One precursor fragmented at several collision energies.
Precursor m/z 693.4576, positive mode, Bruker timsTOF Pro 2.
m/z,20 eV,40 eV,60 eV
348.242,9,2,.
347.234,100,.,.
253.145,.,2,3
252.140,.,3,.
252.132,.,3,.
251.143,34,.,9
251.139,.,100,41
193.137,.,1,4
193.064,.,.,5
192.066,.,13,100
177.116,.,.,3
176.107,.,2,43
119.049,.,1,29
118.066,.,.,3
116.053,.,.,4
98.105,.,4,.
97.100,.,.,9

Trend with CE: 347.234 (C20H31N2O3+) dominant early, 192.066 (C10H10NO3+) dominant late.
ADDUCT: [2M+H]+
FRAGMENTS: 347.234 C20H31N2O3+; 251.139 C13H19N2O3+; 192.066 C10H10NO3+; 176.107 C11H14NO+; 119.049 C8H7O+
FORMULA: C20H30N2O3
SMILES: C(OC1CCCCC1C)C(=O)NCc1cccc(C(=O)NC(C)C)c1
